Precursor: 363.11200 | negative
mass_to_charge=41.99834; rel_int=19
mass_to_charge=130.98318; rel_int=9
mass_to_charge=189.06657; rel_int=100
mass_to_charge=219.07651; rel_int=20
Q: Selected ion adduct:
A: [M+Cl]-
Q: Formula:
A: C18H20N2O4
Q: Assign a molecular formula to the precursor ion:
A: C18H20ClN2O4-
Q: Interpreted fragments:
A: 219.07651 C11H11N2O3-; 189.06657 C10H9N2O2-; 41.99834 CNO-
Q: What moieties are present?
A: amide; alcohol; carbamate; benzene ring
Q: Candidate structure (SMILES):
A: O=C(NC(CO)C(=O)NCc1ccccc1)OCc1ccccc1
Q: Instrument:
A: Orbitrap ID-X, MSn scans merged into one pseudo-MS2
Q: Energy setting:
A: merged NCE 15/20/40/60
